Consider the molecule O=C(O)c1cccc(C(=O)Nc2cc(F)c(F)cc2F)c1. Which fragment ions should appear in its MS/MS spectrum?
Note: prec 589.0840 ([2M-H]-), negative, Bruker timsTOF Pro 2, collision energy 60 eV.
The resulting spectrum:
230.042 / 100,
204.027 / 6
CCS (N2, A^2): 240.2
